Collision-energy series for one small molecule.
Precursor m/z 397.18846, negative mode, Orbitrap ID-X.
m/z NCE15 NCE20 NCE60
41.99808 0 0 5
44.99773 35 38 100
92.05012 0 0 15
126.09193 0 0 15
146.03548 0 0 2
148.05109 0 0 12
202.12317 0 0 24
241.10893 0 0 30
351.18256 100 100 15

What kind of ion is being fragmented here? [M+HCOO]-. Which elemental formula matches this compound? C20H24N4O2. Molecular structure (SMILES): c12cc(NC(=O)c3cccc(NC(=O)C4CCCCC4)c3)nn1CCC2.
